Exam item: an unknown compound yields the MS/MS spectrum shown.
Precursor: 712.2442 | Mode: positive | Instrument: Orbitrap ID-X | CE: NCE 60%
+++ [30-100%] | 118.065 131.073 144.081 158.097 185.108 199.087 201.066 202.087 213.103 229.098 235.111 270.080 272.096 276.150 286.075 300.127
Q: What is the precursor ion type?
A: [M+H]+
Q: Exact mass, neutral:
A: 711.2379
Q: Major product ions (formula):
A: 286.075 C15H13ClN3O+; 213.103 C13H13N2O+; 199.087 C12H11N2O+; 185.108 C12H13N2+; 118.065 C8H8N+
Q: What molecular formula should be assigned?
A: C39H39Cl2N5O4
Q: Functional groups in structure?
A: carboxylic acid; lactam; benzene ring; indole; pyrazole; aryl chloride
Q: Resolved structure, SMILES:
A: Cc1cc(OCCCc2c3n(c4c(-c5c(C)nn(C)c5C)c(Cl)ccc24)C(C)CN(c2cn(C)c4ccc(C(=O)O)cc24)C3=O)cc(C)c1Cl
